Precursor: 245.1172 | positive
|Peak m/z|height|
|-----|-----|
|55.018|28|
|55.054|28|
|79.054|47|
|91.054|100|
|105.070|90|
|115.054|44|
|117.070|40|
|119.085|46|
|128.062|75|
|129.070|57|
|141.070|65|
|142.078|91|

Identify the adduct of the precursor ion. [M+H-H2O]+. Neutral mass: 262.1205. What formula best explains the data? C15H18O4. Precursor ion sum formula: C15H17O3+. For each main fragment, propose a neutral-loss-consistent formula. 142.078 C11H10+, 141.070 C11H9+, 129.070 C10H9+, 128.062 C10H8+, 119.085 C9H11+, 105.070 C8H9+, 91.054 C7H7+, 79.054 C6H7+. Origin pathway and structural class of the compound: Terpenoids; Sesquiterpenoids; Guaiane sesquiterpenoids. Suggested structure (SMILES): C=C1C(=O)OC2C1CCC(C)=C1CCC(=O)OC12C. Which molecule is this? Psilostachyin B. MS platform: Orbitrap ID-X. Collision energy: 60% (normalized).
